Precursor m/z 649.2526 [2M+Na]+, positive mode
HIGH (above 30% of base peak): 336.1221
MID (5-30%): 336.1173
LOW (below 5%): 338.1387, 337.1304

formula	C18H19NO4
fragments	336.1173 C18H19NNaO4+
instrument	Bruker timsTOF Pro 2
collision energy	20 eV
ccs	253.8
